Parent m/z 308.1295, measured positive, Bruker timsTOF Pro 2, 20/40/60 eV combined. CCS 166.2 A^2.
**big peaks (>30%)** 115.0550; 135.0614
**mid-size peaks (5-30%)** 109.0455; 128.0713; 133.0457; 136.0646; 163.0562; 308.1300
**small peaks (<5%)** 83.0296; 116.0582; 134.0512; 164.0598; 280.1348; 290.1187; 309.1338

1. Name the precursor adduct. [M+H]+
2. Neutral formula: C16H18FNO4
3. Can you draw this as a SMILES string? O=C(O)CC1CN(C(=O)C2(c3cccc(F)c3)CC2)CCO1
